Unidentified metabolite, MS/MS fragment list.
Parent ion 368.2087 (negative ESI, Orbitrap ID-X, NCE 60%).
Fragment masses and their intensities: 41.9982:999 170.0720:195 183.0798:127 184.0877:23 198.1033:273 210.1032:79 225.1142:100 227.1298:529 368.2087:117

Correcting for [M-H]-, the parent compound comes out at 368.2087 + 1.0073 = 369.2160 Da.
A 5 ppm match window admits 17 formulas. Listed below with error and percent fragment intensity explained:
C12H31N7O4S +0.4 ppm, 100%
C20H27N5O2 -1.4 ppm, 100%
C11H29FN9O2P -1.7 ppm, 85%
C19H31NO6 +2.3 ppm, 70%
Equal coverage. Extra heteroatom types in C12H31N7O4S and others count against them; C20H27N5O2 stands (-1.4 ppm, RDBE 10).
Identify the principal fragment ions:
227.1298 C13H15N4-, loss of C7H11NO2
198.1033 C12H12N3-, loss of C8H14N2O2
183.0798 C11H9N3-, loss of C9H17N2O2
170.0720 C10H8N3-, loss of C10H18N2O2
41.9982 CNO-, loss of C19H26N4O; cyanate
Each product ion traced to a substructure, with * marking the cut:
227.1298 *N1CCC(c2nc(-c3ccccc3)n[nH]2)CC1
Confirmed: c1ccccc1-c1n[nH]c(C2CCN(C(=O)N(C)C3CCOCC3)CC2)n1 (C20H27N5O2).
